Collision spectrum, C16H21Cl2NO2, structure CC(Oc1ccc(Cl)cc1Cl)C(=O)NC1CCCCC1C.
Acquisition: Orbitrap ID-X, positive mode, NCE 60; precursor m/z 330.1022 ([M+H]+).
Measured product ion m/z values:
44.013 20; 44.049 11; 55.054 100; 57.033 10; 69.070 10; 74.060 91; 81.069 25; 97.101 21; 125.015 21; 154.018 23; 160.992 13; 188.987 66
